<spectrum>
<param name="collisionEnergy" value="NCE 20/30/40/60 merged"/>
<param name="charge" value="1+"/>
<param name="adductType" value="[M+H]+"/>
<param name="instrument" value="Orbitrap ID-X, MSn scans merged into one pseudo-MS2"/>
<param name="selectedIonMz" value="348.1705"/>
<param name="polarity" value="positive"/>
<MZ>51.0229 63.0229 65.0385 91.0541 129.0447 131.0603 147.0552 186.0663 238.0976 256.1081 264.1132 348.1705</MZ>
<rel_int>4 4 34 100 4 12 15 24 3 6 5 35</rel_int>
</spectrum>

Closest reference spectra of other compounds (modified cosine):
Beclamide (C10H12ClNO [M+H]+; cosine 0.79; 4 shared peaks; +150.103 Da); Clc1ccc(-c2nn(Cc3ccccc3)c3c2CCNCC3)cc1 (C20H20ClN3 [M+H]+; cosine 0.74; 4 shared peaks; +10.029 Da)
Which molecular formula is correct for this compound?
C21H21N3O2
Write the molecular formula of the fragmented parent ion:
C21H22N3O2+
Class-specific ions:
91.0541 = benzyl/tropylium
Which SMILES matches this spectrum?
O=C(c1nccc2cccnc12)N(Cc1ccccc1)CC1CCCO1
